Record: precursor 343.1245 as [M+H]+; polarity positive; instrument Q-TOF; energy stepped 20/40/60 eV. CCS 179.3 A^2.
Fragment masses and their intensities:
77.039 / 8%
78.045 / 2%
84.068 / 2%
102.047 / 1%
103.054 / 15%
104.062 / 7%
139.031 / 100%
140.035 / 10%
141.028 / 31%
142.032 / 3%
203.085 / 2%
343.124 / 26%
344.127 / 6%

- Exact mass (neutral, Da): 342.1169
- Formulas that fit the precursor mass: C16H23ClN2O2S (+1.0 ppm), C11H23N2O8P (-5.8 ppm), C16H20ClFN2O3 (+7.5 ppm); 75 CHNOPSFCl formulas within 10 ppm
- Predicted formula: C16H23ClN2O2S
- Key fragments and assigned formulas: 139.031 C8H8Cl+, 104.062 C8H8+, 103.054 C8H7+, 77.039 C6H5+
- Candidate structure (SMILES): Cc1cc(Cl)ccc1CN1CCN(C2CCS(=O)(=O)C2)CC1
